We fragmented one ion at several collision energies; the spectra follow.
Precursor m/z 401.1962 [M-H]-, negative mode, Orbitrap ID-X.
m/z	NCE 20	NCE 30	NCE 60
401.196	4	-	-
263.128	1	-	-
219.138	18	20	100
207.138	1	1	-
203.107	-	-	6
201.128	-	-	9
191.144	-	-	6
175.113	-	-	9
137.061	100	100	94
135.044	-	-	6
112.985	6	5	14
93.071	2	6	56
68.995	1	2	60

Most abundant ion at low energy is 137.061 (C8H9O2-); at high energy it is 219.138 (C14H19O2-).
{"fragments": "219.138 C14H19O2-, 137.061 C8H9O2-, 93.071 C7H9-", "formula": "C23H30O6", "class": "Lipids and lipid-like molecules > Fatty Acyls > Fatty acid esters", "smiles": "CC=CC=CC=CC(=O)OC1C=C(C=O)C(O)(C(=O)O)C2(C)CCCC(C)(C)C12", "name": "Ustusoic acid B"}
